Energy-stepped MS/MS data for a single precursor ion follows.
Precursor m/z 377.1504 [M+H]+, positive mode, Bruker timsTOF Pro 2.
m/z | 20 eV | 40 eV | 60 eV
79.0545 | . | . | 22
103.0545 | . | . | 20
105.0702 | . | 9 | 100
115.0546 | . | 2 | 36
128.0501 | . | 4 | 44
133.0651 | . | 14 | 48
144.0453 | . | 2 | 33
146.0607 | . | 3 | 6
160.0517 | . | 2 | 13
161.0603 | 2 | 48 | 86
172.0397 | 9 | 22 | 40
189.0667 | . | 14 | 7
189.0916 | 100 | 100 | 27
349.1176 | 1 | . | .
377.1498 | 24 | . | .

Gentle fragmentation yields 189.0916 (C12H13O2+) as the main ion, while stronger fragmentation makes 105.0702 (C8H9+) the main ion.
Key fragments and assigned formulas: 189.0916 C12H13O2+, 189.0667 C10H9N2O2+, 172.0397 C10H6NO2+, 161.0603 C10H9O2+, 160.0517 C10H8O2+, 144.0453 C9H6NO+, 133.0651 C9H9O+, 128.0501 C9H6N+
Proposed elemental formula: C22H20N2O4
Please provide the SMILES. CCOc1cccc2cc(C(C)NC(=O)c3c[nH]c(=O)c4ccccc34)oc12
